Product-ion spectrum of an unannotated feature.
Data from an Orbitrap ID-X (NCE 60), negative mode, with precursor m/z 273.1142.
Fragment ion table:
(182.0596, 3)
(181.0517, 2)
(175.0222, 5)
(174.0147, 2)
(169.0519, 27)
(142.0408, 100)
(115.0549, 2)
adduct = [M-H]-
neutral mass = 274.1218
precursor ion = C17H13N4-
fragments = 169.0519 C9H5N4-, 142.0408 C8H4N3-
formula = C17H14N4
rdbe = 13
groups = aniline nitrogen; nitrile; benzene ring; pyrimidine
smiles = N#Cc1ccc2ncnc(NCCc3ccccc3)c2c1
name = Senexin A
